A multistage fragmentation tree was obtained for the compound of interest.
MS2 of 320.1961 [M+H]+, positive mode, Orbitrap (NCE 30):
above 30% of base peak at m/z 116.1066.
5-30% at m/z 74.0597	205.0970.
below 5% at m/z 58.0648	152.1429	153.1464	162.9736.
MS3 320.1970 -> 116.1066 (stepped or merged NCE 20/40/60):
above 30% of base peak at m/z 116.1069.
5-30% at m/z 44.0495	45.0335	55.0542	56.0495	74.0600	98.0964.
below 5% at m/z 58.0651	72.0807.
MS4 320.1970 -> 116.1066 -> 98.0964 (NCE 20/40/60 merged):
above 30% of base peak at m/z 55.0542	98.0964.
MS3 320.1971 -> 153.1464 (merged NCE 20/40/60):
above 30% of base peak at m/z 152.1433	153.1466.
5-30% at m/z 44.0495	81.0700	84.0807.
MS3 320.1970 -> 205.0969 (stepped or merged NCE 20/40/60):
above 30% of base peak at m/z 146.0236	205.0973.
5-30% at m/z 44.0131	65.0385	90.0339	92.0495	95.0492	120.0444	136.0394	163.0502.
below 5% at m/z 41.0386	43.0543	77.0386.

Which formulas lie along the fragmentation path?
C17H26N3O3+ -(C11H12N2O2)-> C6H14NO+ -(H2O)-> C6H12N+
C17H26N3O3+ -(C6H13NO)-> C11H13N2O2+
{"formula": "C17H25N3O3", "smiles": "CCCNC(=O)c1cccc(NC(=O)N2CCOCC(C)C2)c1"}
